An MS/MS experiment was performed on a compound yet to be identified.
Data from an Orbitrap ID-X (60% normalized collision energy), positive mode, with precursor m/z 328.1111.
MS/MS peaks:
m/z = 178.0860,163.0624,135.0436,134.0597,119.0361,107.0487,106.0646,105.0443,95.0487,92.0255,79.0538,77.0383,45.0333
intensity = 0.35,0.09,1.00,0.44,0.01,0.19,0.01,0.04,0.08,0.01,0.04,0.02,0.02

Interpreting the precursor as [M+H]+ gives M = 328.1111 - 1.0073, i.e. 327.1038 Da.
Exam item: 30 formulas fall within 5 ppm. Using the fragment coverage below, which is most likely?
C17H17N3O2S -1.0 ppm, 100%
C8H19FN7O2PS -1.3 ppm, 100%
C14H15F2N3O4 +2.3 ppm, 100%
C14H18FN3O3S -4.5 ppm, 100%
On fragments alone C17H17N3O2S and C14H15F2N3O4 are a draw. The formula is C17H17N3O2S (-1.0 ppm, RDBE 11).
Top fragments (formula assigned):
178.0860 C10H12NO2+, loss of C7H6N2S
163.0624 C9H9NO2+, loss of C8H9N2S
135.0436 C8H7O2+, loss of C9H11N3S; methylenedioxybenzyl or methoxybenzoyl
134.0597 C8H8NO+, loss of C9H10N2OS
107.0487 C7H7O+, loss of C10H11N3OS
95.0487 C6H7O+, loss of C11H11N3OS
79.0538 C6H7+, loss of C11H11N3O2S
Note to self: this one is COc1ccccc1C(=O)NCCn1ccc(-c2cccs2)n1, C17H17N3O2S.
